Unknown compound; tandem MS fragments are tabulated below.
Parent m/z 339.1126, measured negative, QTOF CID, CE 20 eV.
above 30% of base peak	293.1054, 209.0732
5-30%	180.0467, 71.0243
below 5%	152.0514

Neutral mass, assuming [M+HCOO]-: 339.1126 - 44.9982 = 294.1144 Da.
33 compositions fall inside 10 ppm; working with C13H15FN4O3 (+5.4 ppm; RDBE 8).
The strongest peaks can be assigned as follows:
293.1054 C13H14FN4O3-, loss of formic acid from the adduct (CH2O2)
209.0732 C10H10FN2O2-, loss of C4H6N2O3
180.0467 C9H7FNO2-, loss of C5H9N3O3
71.0243 C2H3N2O-, loss of C12H13FN2O4
Identified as COc1cc(F)cc(CNC(=O)NCc2nc(C)no2)c1 (molecular formula C13H15FN4O3).
Remember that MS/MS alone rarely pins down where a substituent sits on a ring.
